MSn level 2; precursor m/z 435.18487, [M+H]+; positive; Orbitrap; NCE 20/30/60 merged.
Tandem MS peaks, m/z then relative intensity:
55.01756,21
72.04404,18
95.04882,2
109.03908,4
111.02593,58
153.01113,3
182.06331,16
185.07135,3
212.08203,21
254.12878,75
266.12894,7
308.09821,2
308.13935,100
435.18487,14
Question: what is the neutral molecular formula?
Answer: C24H26N4O2S
Question: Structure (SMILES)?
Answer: CC(C)c1ccc(-c2cc3c(=O)n(CCC(=O)NCCc4cccs4)ccn3n2)cc1
